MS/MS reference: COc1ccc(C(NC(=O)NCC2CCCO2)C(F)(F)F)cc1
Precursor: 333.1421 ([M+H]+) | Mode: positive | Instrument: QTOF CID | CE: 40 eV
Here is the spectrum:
67.0546  7 [C5H7+]
84.0810  7 [C5H10N+]
85.0652  31 [C5H9O+]
102.0920  21 [C5H12NO+]
139.0563  18
189.0529  100 [C9H8F3O+]
CCS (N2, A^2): 172.5
